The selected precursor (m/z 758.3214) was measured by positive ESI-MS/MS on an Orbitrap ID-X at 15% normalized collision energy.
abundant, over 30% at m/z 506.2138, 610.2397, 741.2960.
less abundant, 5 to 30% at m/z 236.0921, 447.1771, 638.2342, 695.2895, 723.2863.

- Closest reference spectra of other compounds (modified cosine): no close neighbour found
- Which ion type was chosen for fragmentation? [M+NH4]+
- Molecular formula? C37H48N4O8S2
- What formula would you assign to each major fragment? 741.2960 C37H49N4O8S2+; 610.2397 C32H40N3O5S2+; 506.2138 C25H36N3O4S2+
- Count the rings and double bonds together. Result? 16
- Can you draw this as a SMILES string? CCCCC1(CCCC)CN(c2ccccc2)c2cc(SC)c(OCC(=O)NC(C(=O)NC(CC)C(=O)O)c3ccc(O)cc3)cc2S(=O)(=O)N1
- Identified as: Odevixibat
